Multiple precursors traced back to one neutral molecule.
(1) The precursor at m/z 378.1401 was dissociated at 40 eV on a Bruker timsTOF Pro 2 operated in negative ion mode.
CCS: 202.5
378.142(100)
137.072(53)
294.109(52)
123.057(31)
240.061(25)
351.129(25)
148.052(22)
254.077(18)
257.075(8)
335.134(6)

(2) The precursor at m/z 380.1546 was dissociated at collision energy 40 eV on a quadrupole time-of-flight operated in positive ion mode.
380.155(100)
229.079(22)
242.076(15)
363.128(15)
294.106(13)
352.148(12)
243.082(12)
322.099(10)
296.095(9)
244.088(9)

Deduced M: 379.1474 from 378.1401 as [M-H]-; 379.1473 from 380.1546 as [M+H]+.
1. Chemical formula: C20H21N5OS
2. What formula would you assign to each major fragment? from the [M-H]- precursor, 351.129 C19H19N4OS-; 240.061 C13H10N3S-; 148.052 C7H6N3O-; 137.072 C7H9N2O-; 123.057 C6H7N2O-
3. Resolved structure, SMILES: Cc1nc(O)c2c(n1)CN(c1nc(C3CC3)nc3sc4c(c13)CCCC4)C2
